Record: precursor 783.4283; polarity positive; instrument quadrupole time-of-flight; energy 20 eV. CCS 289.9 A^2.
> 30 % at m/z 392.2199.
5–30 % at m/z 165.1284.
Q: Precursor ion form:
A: [2M+H]+
Q: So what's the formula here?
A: C21H25N7O
Q: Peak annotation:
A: 392.2199 C21H26N7O+
Q: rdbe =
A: 13
Q: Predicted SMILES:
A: CCc1c(NC(=O)N2CCN(c3cnccn3)CC2)cnn1-c1cccc(C)c1
